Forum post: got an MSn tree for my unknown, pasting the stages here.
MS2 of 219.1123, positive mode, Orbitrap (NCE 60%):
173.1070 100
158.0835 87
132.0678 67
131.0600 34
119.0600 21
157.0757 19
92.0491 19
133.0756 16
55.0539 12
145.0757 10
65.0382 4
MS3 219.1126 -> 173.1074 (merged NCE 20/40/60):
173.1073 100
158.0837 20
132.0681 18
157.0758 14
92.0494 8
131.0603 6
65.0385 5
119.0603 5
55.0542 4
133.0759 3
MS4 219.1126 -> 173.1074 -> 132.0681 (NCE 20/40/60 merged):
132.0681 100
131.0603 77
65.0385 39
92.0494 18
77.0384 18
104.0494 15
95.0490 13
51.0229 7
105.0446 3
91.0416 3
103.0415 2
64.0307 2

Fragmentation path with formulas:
C12H15N2O2+ -(CH2O2)-> C11H13N2+ -(C3H5)-> C8H8N2+
Q: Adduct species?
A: [M+H]+
Q: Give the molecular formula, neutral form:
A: C12H14N2O2
Q: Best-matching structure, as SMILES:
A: CC(C)(Cc1nc2ccccc2[nH]1)C(=O)O
